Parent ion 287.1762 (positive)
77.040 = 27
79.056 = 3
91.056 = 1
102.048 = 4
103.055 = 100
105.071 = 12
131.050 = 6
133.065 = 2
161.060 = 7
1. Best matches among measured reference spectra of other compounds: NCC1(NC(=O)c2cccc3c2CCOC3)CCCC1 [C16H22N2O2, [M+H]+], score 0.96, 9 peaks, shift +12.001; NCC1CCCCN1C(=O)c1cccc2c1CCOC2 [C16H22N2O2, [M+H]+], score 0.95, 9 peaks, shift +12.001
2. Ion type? [M+H]+
3. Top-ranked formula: C17H22N2O2
4. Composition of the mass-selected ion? C17H23N2O2+
5. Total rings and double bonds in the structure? 8
6. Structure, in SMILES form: O=C(NC1CC(N)C12CCC2)c1cccc2c1CCOC2
7. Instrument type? Bruker timsTOF Pro 2
8. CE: 60 eV
9. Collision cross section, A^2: 174.6
